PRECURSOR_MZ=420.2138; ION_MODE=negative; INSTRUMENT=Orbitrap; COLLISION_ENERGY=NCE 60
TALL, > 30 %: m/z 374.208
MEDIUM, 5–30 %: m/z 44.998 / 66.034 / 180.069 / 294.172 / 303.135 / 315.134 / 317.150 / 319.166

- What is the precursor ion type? [M+HCOO]-
- Neutral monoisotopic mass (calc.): 375.2171
- Formula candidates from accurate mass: C11H31FN7O4P (-0.9 ppm), C17H30FN3O5 (-3.6 ppm), C13H26F5N7 (-3.7 ppm), C21H25N7 (-4.1 ppm); 23 CHNOPSFCl formulas within 5 ppm
- Assigned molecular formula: C21H25N7
- Ion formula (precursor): C22H26N7O2-
- Label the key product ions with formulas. 374.208 C21H24N7-; 319.166 C18H19N6-; 303.135 C17H15N6-
- Putative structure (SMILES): Cc1cc(Nc2cc(N3CCN(C)CC3)nc(C=Cc3ccccc3)n2)n[nH]1
